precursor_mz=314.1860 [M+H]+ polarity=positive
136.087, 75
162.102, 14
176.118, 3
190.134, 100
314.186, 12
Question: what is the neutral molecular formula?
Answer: C18H23N3O2
Question: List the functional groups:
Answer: methoxy; benzene ring; piperidine; pyrimidine
Question: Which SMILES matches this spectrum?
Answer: c1(C)nc(N2CCC(Oc3ccc(OC)cc3)CC2)ncc1C
Question: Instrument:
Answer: Orbitrap ID-X
Question: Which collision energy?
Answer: NCE 30%
